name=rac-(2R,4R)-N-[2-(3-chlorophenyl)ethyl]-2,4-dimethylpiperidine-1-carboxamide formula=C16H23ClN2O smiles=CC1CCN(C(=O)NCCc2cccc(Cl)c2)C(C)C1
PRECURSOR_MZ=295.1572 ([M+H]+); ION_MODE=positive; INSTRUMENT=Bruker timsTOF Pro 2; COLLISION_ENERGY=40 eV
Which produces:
114.1283:100[C7H16N+] 103.0545:14[C8H7+] 139.0316:14[C8H8Cl+] 97.1016:9[C7H13+] 69.0702:6[C5H9+] 140.1076:5[C8H14NO+] 84.0809:4[C5H10N+] 112.1122:4[C7H14N+] 98.0968:2[C6H12N+]
CCS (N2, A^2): 166.0
